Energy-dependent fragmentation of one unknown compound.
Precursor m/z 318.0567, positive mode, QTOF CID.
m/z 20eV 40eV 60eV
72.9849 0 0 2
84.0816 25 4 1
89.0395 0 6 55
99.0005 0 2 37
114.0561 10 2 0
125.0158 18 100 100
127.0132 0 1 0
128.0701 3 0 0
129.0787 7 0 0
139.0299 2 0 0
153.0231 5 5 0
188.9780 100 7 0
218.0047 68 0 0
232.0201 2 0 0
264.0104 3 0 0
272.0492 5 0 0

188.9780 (C7H6ClO2S+) is most intense at low collision energy but is overtaken by 125.0158 (C7H6Cl+) at high collision energy.
- Precursor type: [M+H]+
- Anyone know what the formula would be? C13H16ClNO4S
- Substance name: 2-[N-(cyclopropylmethyl)-4-chloro-2-methylbenzenesulfonamido]acetic acid
- Can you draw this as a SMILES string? Cc1cc(Cl)ccc1S(=O)(=O)N(CC(=O)O)CC1CC1
